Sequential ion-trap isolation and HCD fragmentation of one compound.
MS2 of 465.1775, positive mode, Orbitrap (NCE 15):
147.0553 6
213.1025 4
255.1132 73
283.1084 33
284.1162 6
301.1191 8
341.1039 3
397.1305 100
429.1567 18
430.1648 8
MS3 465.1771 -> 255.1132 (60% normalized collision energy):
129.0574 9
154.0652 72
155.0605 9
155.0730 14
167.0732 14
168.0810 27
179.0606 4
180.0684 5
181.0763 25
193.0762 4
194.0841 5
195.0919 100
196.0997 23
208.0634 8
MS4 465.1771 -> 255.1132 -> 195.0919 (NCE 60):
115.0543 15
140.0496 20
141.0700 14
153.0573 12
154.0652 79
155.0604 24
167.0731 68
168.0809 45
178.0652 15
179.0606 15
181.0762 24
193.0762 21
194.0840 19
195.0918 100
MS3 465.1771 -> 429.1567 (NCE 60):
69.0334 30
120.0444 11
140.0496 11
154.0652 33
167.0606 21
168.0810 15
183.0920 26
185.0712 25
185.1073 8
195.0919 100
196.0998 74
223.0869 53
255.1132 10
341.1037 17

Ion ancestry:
C24H25N4O6+ -(C9H10N2O4)-> C15H15N2O2+ -(C2H4O2)-> C13H11N2+
C24H25N4O6+ -(H4O2)-> C24H21N4O4+
Precursor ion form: [M+H]+. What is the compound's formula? C24H24N4O6. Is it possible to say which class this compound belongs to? Amino acids, peptides, and analogues. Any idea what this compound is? Tryptoquivaline R. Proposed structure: COC(=O)C(CC1(O)c2ccccc2N2C(=O)C(C)(C)N(O)C21)n1cnc2ccccc2c1=O.
